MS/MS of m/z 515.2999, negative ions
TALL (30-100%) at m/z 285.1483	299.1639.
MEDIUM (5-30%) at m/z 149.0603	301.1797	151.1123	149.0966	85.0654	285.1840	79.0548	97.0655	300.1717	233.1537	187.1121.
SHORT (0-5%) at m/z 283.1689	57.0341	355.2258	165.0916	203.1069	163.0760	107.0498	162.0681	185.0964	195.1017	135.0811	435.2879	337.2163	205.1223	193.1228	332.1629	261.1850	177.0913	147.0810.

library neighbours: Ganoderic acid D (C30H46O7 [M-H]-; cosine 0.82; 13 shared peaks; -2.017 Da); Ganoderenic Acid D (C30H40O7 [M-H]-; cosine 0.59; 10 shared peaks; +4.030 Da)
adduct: [M-H]-
formula: C30H44O7
fragments: 301.1797 C19H25O3-; 299.1639 C19H23O3-; 285.1483 C18H21O3-; 151.1123 C10H15O-; 149.0603 C9H9O2-
class: Lipids and lipid-like molecules > Prenol lipids > Triterpenoids
smiles: CC(CC(=O)CC(C)C1CC(O)C2(C)C3=C(C(=O)CC12C)C1(C)CCC(=O)C(C)(C)C1CC3O)C(=O)O
name: Ganoderic acid A
instrument: Orbitrap ID-X
collision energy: 60% (normalized)
